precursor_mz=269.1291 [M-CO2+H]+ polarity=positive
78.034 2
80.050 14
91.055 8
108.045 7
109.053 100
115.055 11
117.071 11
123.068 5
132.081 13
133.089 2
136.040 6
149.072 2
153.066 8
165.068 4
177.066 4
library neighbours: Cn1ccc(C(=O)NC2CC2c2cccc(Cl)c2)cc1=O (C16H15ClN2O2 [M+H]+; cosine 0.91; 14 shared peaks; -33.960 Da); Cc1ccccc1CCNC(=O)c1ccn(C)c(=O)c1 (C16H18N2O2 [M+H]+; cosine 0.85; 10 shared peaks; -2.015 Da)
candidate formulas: C17H16N2O4 (+2.1 ppm), C9H21ClN6O2S (-6.0 ppm), C10H18F6N2S (+6.9 ppm); 53 CHNOPSFCl formulas within 10 ppm
formula: C17H16N2O4
fragments: 132.081 C9H10N+, 117.071 C9H9+, 115.055 C9H7+, 109.053 C6H7NO+, 80.050 C5H6N+
smiles: c1c(CCC(=O)N2CCOc3ccccc32)cccc1[N+](=O)[O-]
instrument: Bruker timsTOF Pro 2
collision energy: 40 eV
ccs: 157.0
